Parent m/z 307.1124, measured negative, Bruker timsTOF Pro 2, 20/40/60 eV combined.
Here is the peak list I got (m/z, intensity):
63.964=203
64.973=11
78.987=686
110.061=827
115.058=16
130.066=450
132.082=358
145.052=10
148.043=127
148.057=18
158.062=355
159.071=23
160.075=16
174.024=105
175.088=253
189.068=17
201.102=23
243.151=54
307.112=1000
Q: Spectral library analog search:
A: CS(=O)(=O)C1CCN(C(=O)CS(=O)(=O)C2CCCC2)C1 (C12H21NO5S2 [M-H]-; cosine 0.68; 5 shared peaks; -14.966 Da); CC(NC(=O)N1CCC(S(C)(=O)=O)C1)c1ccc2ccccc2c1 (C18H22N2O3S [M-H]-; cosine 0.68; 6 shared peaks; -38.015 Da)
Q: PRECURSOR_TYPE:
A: [M-H]-
Q: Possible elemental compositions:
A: C13H14F2N6O (-0.1 ppm), C15H20N2O3S (+0.7 ppm), C13H22F2N2S2 (+1.4 ppm), C12H18F2N2O5 (+4.2 ppm), C20H17FO2 (-5.1 ppm); 43 CHNOPSFCl formulas within 10 ppm
Q: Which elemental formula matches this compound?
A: C15H20N2O3S
Q: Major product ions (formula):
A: 158.062 C10H8NO-; 132.082 C9H10N-; 130.066 C9H8N-; 110.061 C6H8NO-; 78.987 CH3O2S-
Q: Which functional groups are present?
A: sulfone, urea, benzene ring
Q: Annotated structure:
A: c1ccccc1C1CC1NC(=O)NC1CS(=O)(=O)CC1C
Q: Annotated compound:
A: 1-[(3S,4R)-4-methyl-1,1-dioxo-1lambda6-thiolan-3-yl]-3-[(1R,2S)-2-phenylcyclopropyl]urea
